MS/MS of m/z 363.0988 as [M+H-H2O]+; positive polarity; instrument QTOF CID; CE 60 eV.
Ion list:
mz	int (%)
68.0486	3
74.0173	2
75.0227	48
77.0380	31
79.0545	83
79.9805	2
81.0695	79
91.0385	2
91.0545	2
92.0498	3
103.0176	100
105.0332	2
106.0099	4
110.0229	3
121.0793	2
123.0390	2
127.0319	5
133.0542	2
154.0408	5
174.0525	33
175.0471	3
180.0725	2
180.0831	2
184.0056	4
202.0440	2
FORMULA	C15H19F3N2O4S
SMILES	O=C(NCC(F)(F)F)c1ccc(S(=O)(=O)NC2CCC(O)CC2)cc1
